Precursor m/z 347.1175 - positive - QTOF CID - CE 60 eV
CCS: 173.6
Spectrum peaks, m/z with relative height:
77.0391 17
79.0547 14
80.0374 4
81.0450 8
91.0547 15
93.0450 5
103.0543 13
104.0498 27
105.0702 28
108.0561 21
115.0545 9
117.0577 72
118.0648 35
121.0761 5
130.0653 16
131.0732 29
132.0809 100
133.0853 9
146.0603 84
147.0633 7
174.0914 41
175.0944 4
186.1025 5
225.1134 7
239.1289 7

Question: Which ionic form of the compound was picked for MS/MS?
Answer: [M+H]+
Question: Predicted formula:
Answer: C16H18N4O3S
Question: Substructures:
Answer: amide; aniline nitrogen; sulfonamide; benzene ring
Question: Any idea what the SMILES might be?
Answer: CC(=O)N1CCCc2ccc(S(=O)(=O)N(C)c3cccnn3)cc21
Question: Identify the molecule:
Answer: 1-acetyl-N-methyl-N-(pyridazin-3-yl)-1,2,3,4-tetrahydroquinoline-7-sulfonamide
